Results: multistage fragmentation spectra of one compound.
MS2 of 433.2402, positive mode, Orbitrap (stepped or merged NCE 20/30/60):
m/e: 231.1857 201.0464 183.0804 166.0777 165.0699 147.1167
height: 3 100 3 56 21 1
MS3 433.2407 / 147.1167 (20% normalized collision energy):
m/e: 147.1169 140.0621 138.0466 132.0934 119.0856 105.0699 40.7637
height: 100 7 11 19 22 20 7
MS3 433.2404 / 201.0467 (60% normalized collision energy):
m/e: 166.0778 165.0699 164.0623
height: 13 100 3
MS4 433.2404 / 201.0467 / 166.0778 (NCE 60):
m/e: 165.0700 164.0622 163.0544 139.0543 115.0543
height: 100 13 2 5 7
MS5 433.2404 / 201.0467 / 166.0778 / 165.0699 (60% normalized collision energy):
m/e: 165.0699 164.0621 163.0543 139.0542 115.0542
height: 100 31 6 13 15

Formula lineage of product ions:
C28H34ClN2+, minus C17H19ClN2 gives C11H15+
C28H34ClN2+, minus C15H24N2 gives C13H10Cl+, minus Cl gives C13H10+, minus H gives C13H9+
Name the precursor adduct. [M+H]+. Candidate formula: C28H33ClN2. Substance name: Buclizine. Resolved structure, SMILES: N1(Cc2ccc(C(C)(C)C)cc2)CCN(C(c2ccccc2)c2ccc(Cl)cc2)CC1.
